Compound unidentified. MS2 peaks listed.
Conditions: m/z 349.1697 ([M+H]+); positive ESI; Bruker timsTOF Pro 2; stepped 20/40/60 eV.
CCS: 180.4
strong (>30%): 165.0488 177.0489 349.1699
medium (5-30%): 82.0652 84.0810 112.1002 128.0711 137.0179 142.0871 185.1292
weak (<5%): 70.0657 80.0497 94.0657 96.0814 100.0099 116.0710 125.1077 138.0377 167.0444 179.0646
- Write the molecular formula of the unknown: C17H24N4O2S
- Notes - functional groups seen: ester, methoxy, tertiary amine, imidazole, thiazole
- Compound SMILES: N1(Cc2c(C3CC3)nc3sccn23)CCCN(CC(=O)OC)CC1
